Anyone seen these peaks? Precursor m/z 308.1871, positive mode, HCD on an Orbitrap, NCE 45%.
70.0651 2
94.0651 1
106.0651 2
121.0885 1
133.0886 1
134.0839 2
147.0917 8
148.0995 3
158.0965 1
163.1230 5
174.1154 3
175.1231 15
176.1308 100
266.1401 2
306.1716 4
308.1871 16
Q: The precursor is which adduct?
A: [M+H]+
Q: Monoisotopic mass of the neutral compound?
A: 307.1797
Q: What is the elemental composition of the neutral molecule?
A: C18H21N5
Q: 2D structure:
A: Cc1cc(CNc2ccc(C)c(C#N)n2)cc(N2CCCC2)n1
Q: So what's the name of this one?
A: 3-methyl-6-({[2-methyl-6-(pyrrolidin-1-yl)pyridin-4-yl]methyl}amino)pyridine-2-carbonitrile
